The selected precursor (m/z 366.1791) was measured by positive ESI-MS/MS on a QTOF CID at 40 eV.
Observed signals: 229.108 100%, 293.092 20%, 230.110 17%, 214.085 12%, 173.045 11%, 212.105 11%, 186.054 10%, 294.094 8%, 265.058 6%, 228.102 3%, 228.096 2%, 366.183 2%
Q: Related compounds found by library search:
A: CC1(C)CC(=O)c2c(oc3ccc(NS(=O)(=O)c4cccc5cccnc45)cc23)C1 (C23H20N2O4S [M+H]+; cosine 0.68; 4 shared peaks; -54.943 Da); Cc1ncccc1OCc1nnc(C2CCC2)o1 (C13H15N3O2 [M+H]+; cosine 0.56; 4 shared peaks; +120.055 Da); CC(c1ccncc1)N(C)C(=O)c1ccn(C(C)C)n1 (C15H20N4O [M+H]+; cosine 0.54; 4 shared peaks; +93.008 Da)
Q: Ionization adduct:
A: [M+Na]+
Q: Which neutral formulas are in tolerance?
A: C10H27FN7O3P (+0.5 ppm), C19H25N3O3 (+0.8 ppm), C16H29ClF3NO (+2.6 ppm); 38 CHNOPSFCl formulas within 10 ppm
Q: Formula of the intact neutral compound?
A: C19H25N3O3
Q: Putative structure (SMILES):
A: Cc1ccc(OCc2nnc(C3CCC3)o2)c(C(=O)NCC(C)C)c1
